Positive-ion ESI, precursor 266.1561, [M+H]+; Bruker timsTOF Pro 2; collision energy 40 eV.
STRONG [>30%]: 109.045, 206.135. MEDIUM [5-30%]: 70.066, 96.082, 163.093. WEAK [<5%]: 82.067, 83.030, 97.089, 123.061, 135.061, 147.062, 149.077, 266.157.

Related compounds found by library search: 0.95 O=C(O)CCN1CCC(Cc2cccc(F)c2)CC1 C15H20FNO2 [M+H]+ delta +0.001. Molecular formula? C15H20FNO2. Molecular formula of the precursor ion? C15H21FNO2+. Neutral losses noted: C2H4O2 (acetic acid) to 206.135. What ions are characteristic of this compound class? 109.045 = fluorobenzyl. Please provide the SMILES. O=C(O)CCN1CCC(Cc2ccc(F)cc2)CC1.
